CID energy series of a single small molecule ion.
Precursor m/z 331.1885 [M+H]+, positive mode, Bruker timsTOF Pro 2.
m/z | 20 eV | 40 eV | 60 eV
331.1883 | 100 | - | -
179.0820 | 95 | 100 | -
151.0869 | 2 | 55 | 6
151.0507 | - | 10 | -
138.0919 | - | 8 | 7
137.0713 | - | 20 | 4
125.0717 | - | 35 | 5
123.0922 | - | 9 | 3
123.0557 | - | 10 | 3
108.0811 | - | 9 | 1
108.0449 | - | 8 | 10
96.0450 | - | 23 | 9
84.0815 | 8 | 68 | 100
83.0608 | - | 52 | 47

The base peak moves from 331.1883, C16H23N6O2+, at the lowest energy to 84.0815, C5H10N+, at the highest.
Interpreted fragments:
179.0820 C9H11N2O2+; 151.0869 C8H11N2O+; 137.0713 C7H9N2O+; 125.0717 C6H9N2O+; 96.0450 C5H6NO+; 84.0815 C5H10N+; 83.0608 C4H7N2+
Which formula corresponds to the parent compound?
C16H22N6O2
Translate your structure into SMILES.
C1C(n2cncn2)CCCN1C(=O)CCCc1nc(C2CC2)no1
